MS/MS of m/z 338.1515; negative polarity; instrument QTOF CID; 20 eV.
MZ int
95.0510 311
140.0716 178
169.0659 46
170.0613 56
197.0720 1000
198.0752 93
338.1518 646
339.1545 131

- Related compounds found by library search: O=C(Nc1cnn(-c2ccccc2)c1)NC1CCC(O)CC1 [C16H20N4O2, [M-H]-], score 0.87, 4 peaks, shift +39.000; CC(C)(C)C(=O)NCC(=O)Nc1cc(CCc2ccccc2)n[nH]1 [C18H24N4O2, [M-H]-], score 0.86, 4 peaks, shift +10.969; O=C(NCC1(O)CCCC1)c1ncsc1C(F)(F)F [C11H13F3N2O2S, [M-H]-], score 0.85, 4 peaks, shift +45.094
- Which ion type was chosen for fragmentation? [M-H]-
- Formulas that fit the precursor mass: C19H21N3O3 (+1.4 ppm), C15H25F3NO2P (+3.8 ppm), C13H23F2N3O5 (-5.3 ppm), C16H25N3O3S (-8.5 ppm); 46 CHNOPSFCl formulas within 10 ppm
- Which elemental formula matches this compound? C19H21N3O3
- Fragmentation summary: 197.0720 C12H9N2O-; 170.0613 C11H8NO-; 140.0716 C7H10NO2-; 95.0510 C6H7O-
- Structure, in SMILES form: c1cccc2c(Cn3cccn3)c(C(=O)NCC3CCCC3O)oc12
